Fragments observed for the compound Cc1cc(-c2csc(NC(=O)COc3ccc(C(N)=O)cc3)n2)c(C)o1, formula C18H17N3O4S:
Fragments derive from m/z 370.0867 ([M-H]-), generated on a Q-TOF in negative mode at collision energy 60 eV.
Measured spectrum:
93.035	1000 <C6H5O->
136.040	616 <C7H6NO2->
118.030	459 <C7H4NO->
160.051	105
117.046	57
142.041	22
CCS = 199.1
